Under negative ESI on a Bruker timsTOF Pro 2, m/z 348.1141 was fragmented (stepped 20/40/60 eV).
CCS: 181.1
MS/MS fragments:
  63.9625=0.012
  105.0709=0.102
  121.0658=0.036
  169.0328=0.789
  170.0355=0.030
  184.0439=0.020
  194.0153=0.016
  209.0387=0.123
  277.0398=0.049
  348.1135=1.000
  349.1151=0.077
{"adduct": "[M-H]-", "formula": "C15H19N5O3S", "name": "3-ethyl-N-[4-(pyrrolidine-1-carbonyl)-1H-1,2,3-triazol-5-yl]benzene-1-sulfonamide", "smiles": "CCc1cccc(S(=O)(=O)Nc2[nH]nnc2C(=O)N2CCCC2)c1"}
